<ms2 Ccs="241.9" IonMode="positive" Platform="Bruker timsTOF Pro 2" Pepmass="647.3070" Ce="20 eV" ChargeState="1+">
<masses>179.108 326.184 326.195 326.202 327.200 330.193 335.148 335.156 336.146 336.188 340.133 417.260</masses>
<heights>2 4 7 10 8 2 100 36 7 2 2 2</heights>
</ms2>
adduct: [2M+Na]+
formula: C17H20N4O2
precursor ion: C34H40N8NaO4+
fragments: 335.148 C17H20N4NaO2+
name: 6-cyclopropyl-3-[3-(1H-pyrazol-5-yl)piperidine-1-carbonyl]pyridin-2-ol
smiles: O=C(c1ccc(C2CC2)nc1O)N1CCCC(c2ccn[nH]2)C1
